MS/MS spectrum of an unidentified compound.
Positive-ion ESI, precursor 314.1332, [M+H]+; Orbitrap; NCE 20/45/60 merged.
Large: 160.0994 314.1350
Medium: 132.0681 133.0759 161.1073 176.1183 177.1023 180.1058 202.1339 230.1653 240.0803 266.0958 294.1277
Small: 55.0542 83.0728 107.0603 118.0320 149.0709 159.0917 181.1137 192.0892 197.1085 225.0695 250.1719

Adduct [M+H]+ -> M = 314.1332 - 1.0073 = 313.1259 Da
Even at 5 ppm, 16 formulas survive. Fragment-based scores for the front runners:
C14H20FN3O2S -0.3 ppm, 100%
C12H14F3N7 -1.1 ppm, 81%
C9H21ClFN7S +2.4 ppm, 82%
Flag: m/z 118.0320 has no C9H21ClFN7S-derived formula; C14H20FN3O2S gives C4H8NOS+.
Fragment-based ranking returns C14H20FN3O2S; error = -0.3 ppm, RDBE = 6.
Explaining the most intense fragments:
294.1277 C14H20N3O2S+, loss of hydrogen fluoride (FH)
266.0958 C12H16N3O2S+, loss of C2H5F
240.0803 C10H14N3O2S+, loss of C4H7F
161.1073 C10H13N2+, loss of C4H8FNO2S
160.0994 C10H12N2+, loss of C4H9FNO2S
133.0759 C8H9N2+, loss of C6H12FNO2S
132.0681 C8H8N2+, loss of C6H13FNO2S
Fragment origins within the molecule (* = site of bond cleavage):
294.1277 *C1CCCN(c2cc(S(=O)(=O)N3CCCC3)ccn2)C1
161.1073 *c1ccnc(N2CCCC(*)C2)c1
160.0994 *c1ccnc(N2CCCC(*)C2)c1
The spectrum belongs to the C14H20FN3O2S compound O=S(=O)(c1ccnc(N2CCCC(F)C2)c1)N1CCCC1.
